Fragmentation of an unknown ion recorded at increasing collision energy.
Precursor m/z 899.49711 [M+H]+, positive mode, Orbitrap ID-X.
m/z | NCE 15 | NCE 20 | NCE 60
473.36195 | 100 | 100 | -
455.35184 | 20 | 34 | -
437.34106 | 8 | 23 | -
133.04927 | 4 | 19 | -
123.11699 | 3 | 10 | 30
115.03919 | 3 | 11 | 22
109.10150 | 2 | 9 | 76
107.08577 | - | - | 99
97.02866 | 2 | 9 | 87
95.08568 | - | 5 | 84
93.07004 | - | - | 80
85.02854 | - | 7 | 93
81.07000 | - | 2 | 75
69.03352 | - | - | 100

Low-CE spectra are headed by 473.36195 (C30H49O4+); high-CE spectra are headed by 69.03352 (C4H5O+).
Question: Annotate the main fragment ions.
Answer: 473.36195 C30H49O4+; 455.35184 C30H47O3+; 437.34106 C30H45O2+; 133.04927 C5H9O4+; 115.03919 C5H7O3+; 109.10150 C8H13+; 107.08577 C8H11+; 97.02866 C5H5O2+
Question: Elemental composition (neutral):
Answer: C46H74O17
Question: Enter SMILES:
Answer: C1OC23CC14C(CCC1C5(C)CCC(OC6OCC(O)C(OC7OC(CO)C(O)C(O)C7O)C6OC6OC(CO)C(O)C6O)C(C)(C)C5CCC14C)C2C(C)(O)C(C=C(C)C)CO3
Question: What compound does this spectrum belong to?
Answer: Bacopasaponin C
